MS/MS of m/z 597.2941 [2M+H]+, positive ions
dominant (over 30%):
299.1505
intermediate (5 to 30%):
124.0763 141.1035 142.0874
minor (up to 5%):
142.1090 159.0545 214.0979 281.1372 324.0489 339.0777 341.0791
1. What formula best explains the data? C16H18N4O2
2. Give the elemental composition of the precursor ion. C32H37N8O4+
3. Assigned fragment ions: 299.1505 C16H19N4O2+; 214.0979 C12H12N3O+; 159.0545 C9H7N2O+; 141.1035 C7H13N2O+; 124.0763 C7H10NO+
4. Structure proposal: O=C(Cc1ccc2cn[nH]c2c1)N1CC(N2CCCC2=O)C1
5. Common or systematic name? 1-{1-[2-(1H-indazol-6-yl)acetyl]azetidin-3-yl}pyrrolidin-2-one
6. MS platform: Bruker timsTOF Pro 2
7. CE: 40 eV
8. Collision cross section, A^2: 234.4
